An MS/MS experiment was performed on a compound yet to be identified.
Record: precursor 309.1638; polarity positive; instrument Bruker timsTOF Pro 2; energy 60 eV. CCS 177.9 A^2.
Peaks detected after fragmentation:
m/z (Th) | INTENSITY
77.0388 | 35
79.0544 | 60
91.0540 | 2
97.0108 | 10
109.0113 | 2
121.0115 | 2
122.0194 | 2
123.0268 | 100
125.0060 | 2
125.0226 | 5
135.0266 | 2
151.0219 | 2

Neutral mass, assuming [M+H]+: 309.1638 - 1.0073 = 308.1565 Da.
Accurate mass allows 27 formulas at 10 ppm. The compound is C16H24N2O2S (+2.2 ppm, 6 rings plus double bonds).
Formulas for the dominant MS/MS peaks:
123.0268 C7H7S+, loss of C9H18N2O2
97.0108 C5H5S+, loss of C11H20N2O2
79.0544 C6H7+, loss of C10H18N2O2S
Proposed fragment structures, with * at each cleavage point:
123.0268 *c1sccc1C1CC1
Hence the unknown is CCC(O)CN1CCN(C(=O)c2sccc2C2CC2)CC1, corresponding to C16H24N2O2S.
